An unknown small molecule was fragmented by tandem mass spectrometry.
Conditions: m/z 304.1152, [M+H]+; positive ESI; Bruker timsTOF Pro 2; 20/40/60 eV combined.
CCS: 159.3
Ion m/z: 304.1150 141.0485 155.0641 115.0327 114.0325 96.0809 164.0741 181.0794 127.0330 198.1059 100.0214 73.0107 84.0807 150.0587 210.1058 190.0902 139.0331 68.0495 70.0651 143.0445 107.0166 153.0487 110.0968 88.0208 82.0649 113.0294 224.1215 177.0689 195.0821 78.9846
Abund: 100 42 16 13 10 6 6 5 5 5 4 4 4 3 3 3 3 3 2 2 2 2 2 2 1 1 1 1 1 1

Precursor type [M+H]+; M(neutral) = 304.1152 - 1.0073 = 303.1079 Da.
10 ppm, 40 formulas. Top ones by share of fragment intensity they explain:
C10H15F2N7S +0.5 ppm, 88%
C12H21N3O2S2 +1.3 ppm, 91%
C7H16F3N7OS -3.3 ppm, 87%
C12H18FN3O3S +8.7 ppm, 91%
Result: C12H21N3O2S2 (+1.3 ppm, RDBE 4). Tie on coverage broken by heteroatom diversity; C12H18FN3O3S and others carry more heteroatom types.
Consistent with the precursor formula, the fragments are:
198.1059 C9H16N3S+, loss of C3H6O2S
181.0794 C9H13N2S+, loss of C3H9NO2S
164.0741 C6H14NO2S+, loss of C6H8N2S
155.0641 C7H11N2S+, loss of C5H11NO2S
141.0485 C6H9N2S+, loss of C6H13NO2S
127.0330 C5H7N2S+, loss of C7H15NO2S
115.0327 C4H7N2S+, loss of C8H15NO2S
100.0214 C4H6NS+, loss of C8H16N2O2S
96.0809 C6H10N+, loss of C6H12N2O2S2
All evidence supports C12H21N3O2S2 with the connectivity Cc1csc(N2CCN(CCS(C)(=O)=O)CC2C)n1.
